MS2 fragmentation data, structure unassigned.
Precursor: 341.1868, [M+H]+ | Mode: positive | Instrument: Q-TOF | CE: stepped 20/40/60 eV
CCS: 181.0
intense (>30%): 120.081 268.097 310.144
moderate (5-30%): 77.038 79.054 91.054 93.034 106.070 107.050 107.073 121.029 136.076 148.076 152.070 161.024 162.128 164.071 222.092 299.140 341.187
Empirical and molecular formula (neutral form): C20H24N2O3
Putative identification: N-methyl-3-{[(2-methylphenyl)(propan-2-yl)carbamoyl]methoxy}benzamide
Structure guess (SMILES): CNC(=O)c1cccc(OCC(=O)N(c2ccccc2C)C(C)C)c1
